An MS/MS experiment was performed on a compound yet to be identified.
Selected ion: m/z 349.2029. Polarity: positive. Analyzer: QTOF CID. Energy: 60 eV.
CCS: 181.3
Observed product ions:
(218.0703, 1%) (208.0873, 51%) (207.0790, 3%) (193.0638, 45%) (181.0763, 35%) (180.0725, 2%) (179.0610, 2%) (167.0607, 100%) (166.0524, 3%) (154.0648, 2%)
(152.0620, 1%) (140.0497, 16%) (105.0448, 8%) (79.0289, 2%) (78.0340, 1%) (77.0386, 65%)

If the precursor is [M+H]+, then M = 349.2029 - 1.0073 = 348.1956 Da.
Entry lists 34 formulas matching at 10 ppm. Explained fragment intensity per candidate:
C21H24N4O +1.8 ppm, 98%
C11H22F2N10O +2.9 ppm, 49%
C14H21FN10 +6.2 ppm, 83%
The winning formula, C21H24N4O, shows a +1.8 ppm deviation and RDBE 12.
Which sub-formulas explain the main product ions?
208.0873 C13H10N3+, loss of C8H15NO
77.0386 C6H5+, loss of C15H20N4O; phenyl
Suggested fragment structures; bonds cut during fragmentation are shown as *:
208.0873 *c1ccc2c(C)nn(-c3ccccc3)c2n1
77.0386 *c1ccccc1
Annotation: Cc1nn(-c2ccccc2)c2nc(C(=O)N3C(C)CCCC3C)ccc12, C21H24N4O
